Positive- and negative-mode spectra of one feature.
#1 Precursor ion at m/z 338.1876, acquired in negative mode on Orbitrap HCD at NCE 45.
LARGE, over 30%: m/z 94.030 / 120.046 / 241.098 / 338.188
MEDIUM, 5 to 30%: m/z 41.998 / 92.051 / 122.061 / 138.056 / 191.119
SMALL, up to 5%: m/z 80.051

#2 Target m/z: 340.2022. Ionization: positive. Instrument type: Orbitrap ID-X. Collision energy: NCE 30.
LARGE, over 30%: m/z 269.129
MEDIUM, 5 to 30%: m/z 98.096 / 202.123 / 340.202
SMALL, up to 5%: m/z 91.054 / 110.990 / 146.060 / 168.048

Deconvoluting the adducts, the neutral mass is 339.1949 from 338.1876 as [M-H]-, 339.1949 from 340.2022 as [M+H]+.
State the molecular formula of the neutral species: C20H25N3O2
Annotate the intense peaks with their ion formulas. from the [M+H]+ precursor, 269.129 C16H17N2O2+, 98.096 C6H12N+
In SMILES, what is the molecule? c1(NC(=O)c2ccc(=O)n(CCN3CCCC3)c2)ccc(CC)cc1
What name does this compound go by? N-(4-ETHYLPHENYL)-6-OXO-1-[2-(PYRROLIDIN-1-YL)ETHYL]-1,6-DIHYDROPYRIDINE-3-CARBOXAMIDE
